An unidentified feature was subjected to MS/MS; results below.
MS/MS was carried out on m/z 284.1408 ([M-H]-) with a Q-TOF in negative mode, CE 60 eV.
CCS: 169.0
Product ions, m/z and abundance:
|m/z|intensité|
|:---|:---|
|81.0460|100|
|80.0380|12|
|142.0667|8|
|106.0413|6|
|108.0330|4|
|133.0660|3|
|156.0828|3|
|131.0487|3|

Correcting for [M-H]-, the parent compound comes out at 284.1408 + 1.0073 = 285.1481 Da.
With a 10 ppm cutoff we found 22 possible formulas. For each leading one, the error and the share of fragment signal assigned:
C16H19N3O2 +1.2 ppm, 100%
C9H16FN9O +6.6 ppm, 100%
C14H18F3N3 +9.8 ppm, 97%
Result: C16H19N3O2 (+1.2 ppm, RDBE 9). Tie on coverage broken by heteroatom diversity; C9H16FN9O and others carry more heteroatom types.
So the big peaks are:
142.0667 C10H8N-, loss of C6H10N2O2
108.0330 C5H4N2O-, loss of C11H14NO
106.0413 C5H4N3-, loss of C11H14O2
81.0460 C4H5N2-, loss of C12H13NO2
80.0380 C4H4N2-, loss of C12H14NO2
Likely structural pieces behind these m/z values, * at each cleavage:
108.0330 *C(=O)c1nc[nH]c1C
81.0460 *c1nc[nH]c1C
80.0380 *c1nc[nH]c1C
In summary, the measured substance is O1CCN(C(=O)c2nc[nH]c2C)CC1(C)c1ccccc1, of composition C16H19N3O2.
